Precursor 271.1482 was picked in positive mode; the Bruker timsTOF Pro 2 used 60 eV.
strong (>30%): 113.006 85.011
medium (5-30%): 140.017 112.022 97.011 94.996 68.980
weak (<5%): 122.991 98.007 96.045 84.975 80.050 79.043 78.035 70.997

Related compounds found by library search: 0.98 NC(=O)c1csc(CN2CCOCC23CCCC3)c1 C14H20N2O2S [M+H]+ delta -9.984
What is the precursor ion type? [M+H]+
Formulas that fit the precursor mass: C13H19F5 (+0.9 ppm), C10H23FN2O3S (-1.5 ppm), C13H22N2O2S (+2.7 ppm), C10H21ClF2N4 (-5.0 ppm), C14H23O3P (+9.0 ppm); 16 CHNOPSFCl formulas within 10 ppm
What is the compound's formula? C13H22N2O2S
Substructures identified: amide; alcohol; secondary amine; thiophene
Structural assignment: CC(C)C(NCc1cc(C(N)=O)cs1)C(C)(C)O
Name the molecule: 5-({[(3S)-2-hydroxy-2,4-dimethylpentan-3-yl]amino}methyl)thiophene-3-carboxamide
